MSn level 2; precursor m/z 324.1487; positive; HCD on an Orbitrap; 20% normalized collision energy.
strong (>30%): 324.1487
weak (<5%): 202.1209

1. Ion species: [M+H]+
2. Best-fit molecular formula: C14H21N5O2S
3. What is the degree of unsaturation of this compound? 7
4. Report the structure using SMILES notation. Cc1cc(N2CCCC(N(C)S(C)(=O)=O)C2)n2nccc2n1
